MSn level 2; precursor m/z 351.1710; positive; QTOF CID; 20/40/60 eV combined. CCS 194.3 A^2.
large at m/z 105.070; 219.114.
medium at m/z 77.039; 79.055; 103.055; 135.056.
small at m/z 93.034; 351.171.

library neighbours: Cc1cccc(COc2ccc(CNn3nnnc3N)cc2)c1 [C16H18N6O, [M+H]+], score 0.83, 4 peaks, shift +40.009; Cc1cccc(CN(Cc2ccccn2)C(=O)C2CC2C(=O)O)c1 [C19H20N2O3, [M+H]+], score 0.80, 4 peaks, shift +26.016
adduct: [M+H]+
neutral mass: 350.1630
candidate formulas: C14H22N8OS (0.0 ppm), C9H25F2N6O4P (-1.6 ppm), C21H22N2O3 (+1.9 ppm), C18H29ClF2S (-2.7 ppm), C11H23FN8O2S (-3.3 ppm); 55 CHNOPSFCl formulas within 10 ppm
formula: C21H22N2O3
diagnostic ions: 77.039 = phenyl
smiles: c1(-c2noc(C(C)c3ccccc3)n2)ccc(OC2CCOCC2)cc1
name: 3-[4-(oxan-4-yloxy)phenyl]-5-(1-phenylethyl)-1,2,4-oxadiazole
